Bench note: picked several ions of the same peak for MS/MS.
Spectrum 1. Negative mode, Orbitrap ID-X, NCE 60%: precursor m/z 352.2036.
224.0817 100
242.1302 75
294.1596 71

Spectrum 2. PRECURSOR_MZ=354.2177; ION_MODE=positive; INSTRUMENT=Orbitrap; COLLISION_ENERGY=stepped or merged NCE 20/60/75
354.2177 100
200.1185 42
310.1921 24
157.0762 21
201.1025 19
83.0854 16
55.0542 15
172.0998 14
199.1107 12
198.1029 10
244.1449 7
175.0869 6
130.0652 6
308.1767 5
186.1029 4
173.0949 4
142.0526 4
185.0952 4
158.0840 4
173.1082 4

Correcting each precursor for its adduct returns 353.2109 from 352.2036 as [M-H]-; 353.2104 from 354.2177 as [M+H]+.
- Which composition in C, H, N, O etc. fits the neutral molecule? C21H27N3O2
- For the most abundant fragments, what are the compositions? from the [M-H]- precursor, 242.1302 C14H16N3O-
- To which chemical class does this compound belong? Aminoquinolines and derivatives
- Connectivity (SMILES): Cc1cc(N2CCOCC2)nc2ccc(NC(=O)C3CCCCC3)cc12
